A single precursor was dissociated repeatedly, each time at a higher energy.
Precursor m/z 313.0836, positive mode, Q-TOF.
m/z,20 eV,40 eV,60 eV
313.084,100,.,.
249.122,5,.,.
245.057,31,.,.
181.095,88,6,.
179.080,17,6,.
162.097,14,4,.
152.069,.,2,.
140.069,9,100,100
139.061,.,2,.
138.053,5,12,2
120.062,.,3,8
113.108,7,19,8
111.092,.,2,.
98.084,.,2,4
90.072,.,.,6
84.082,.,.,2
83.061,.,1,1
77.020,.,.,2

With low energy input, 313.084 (C11H16F3N2O3S+) is the prominent product ion; with high energy input, 140.069 (C5H9F3N+) is.
Q: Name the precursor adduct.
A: [M+H]+
Q: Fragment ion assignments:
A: 245.057 C7H12F3N2O2S+, 181.095 C7H12F3N2+, 179.080 C7H10F3N2+, 140.069 C5H9F3N+, 138.053 C5H7F3N+, 113.108 C6H13N2+
Q: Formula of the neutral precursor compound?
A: C11H15F3N2O3S
Q: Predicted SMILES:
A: CC(N1CCN(S(=O)(=O)c2ccco2)CC1)C(F)(F)F
